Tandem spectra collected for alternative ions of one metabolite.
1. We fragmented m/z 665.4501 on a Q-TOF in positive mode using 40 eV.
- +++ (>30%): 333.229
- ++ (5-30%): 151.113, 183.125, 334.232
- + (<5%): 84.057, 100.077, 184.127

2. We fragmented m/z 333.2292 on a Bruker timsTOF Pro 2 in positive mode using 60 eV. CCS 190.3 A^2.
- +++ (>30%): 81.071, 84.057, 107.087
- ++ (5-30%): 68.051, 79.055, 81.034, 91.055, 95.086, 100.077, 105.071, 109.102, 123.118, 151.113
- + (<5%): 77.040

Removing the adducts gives 332.2214 from 665.4501 as [2M+H]+, 332.2219 from 333.2292 as [M+H]+.
Question: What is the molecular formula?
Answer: C18H28N4O2
Question: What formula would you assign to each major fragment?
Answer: from the [2M+H]+ precursor, 333.229 C18H29N4O2+; 183.125 C8H15N4O+; 151.113 C10H15O+
Question: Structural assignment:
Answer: n1(C)cnnc1C1CC(OC)CN1C(=O)C=C1CCC(C)(C)CC1
